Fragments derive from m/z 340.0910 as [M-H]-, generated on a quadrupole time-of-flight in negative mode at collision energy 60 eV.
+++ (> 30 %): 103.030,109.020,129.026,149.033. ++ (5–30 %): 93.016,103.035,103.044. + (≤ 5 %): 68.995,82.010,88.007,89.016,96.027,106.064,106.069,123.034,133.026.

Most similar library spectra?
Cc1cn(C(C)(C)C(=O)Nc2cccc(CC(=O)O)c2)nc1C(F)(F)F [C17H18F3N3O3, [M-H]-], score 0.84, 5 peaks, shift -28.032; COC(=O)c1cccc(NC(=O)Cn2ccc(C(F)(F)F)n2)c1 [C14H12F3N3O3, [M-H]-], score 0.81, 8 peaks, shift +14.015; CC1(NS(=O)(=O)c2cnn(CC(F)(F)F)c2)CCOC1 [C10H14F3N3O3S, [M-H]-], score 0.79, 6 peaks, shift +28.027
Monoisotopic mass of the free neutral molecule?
341.0987
Formulas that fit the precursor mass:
C15H14F3N3O3 (-1.3 ppm), C8H11F4N9O2 (+3.2 ppm), C21H12FN3O (+5.4 ppm); 82 CHNOPSFCl formulas within 10 ppm
Write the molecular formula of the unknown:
C15H14F3N3O3
Which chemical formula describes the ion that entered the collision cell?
C15H13F3N3O3-
Peak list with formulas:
149.033 C5H4F3N2-; 129.026 C5H3F2N2-; 109.020 C5H2FN2-
Write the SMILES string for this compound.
Cc1cn(CC(=O)Nc2cccc(CC(=O)O)c2)nc1C(F)(F)F
Putative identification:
2-(3-{2-[4-methyl-3-(trifluoromethyl)-1H-pyrazol-1-yl]acetamido}phenyl)acetic acid
